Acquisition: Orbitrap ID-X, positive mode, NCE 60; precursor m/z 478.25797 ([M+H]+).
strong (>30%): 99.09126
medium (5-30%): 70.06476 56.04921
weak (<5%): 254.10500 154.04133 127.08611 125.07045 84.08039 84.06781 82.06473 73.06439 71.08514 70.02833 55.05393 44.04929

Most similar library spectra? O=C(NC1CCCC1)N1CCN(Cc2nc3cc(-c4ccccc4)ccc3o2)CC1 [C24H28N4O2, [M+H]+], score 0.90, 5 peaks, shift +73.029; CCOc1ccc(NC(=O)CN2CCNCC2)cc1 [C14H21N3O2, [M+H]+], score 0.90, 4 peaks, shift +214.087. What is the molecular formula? C24H36ClN5O3. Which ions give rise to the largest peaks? 125.07045 C6H9N2O+, 99.09126 C5H11N2+, 70.06476 C4H8N+, 56.04921 C3H6N+, 44.04929 C2H6N+. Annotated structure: CCC(CC)C(=O)N1CCC(NC(=O)N2CCN(CC(=O)Nc3ccccc3Cl)CC2)CC1.
